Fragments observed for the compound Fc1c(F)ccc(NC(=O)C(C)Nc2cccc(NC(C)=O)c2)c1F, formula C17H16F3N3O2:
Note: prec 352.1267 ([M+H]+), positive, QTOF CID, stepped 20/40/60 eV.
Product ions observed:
strong (>30%): 177.103
medium (5-30%): 93.058 [C6H7N+] 135.092
weak (<5%): 108.071 118.066 [C8H8N+]
